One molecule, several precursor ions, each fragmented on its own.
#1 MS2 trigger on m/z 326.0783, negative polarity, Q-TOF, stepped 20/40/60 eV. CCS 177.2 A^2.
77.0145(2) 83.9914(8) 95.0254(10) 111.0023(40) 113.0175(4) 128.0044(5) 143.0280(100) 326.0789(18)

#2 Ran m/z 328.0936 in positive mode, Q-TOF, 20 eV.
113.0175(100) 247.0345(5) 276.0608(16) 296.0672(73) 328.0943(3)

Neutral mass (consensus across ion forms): 327.0856 from 326.0783 as [M-H]-; 327.0863 from 328.0936 as [M+H]+
Molecular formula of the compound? C14H15F2N3O2S. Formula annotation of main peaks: from the [M-H]- precursor, 143.0280 C5H7N2OS-; 113.0175 C4H5N2S-; 111.0023 C4H3N2S-; 83.9914 C3H2NS-. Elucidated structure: COCc1csc(NC(=O)NCCc2ccc(F)c(F)c2)n1.
